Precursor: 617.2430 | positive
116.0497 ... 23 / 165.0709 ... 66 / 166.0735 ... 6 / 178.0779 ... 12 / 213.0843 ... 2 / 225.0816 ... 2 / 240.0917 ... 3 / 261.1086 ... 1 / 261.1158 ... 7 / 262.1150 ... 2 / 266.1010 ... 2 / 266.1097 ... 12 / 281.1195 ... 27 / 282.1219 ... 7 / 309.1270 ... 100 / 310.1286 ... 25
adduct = [2M+H]+
formula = C16H13FN6
groups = aniline nitrogen; nitrile; benzene ring; aryl fluoride
smiles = Cc1nnnn1-c1cc(NCc2cccc(C#N)c2)ccc1F
instrument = Bruker timsTOF Pro 2
collision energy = stepped 20/40/60 eV
ccs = 237.6
